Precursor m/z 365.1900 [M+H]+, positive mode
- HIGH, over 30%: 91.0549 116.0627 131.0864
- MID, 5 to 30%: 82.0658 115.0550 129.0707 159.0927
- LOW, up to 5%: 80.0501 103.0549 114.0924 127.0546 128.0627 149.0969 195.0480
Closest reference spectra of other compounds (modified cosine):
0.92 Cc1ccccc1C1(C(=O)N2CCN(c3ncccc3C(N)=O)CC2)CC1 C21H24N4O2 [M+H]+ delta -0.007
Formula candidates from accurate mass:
C19H28N2O3S (+1.8 ppm), C9H26F2N8O3S (+2.9 ppm), C12H25FN8O2S (+6.0 ppm); 57 CHNOPSFCl formulas within 10 ppm
MolecularFormula:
C19H28N2O3S
Give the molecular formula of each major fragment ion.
131.0864 C10H11+, 129.0707 C10H9+, 116.0627 C9H8+, 115.0550 C9H7+, 103.0549 C8H7+, 91.0549 C7H7+, 82.0658 C5H8N+
Structure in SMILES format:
CCCNC(=O)C1CCN(S(=O)(=O)c2ccc3c(c2)CCCC3)CC1
Which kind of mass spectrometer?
Bruker timsTOF Pro 2
Collision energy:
60 eV
CCS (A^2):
188.6
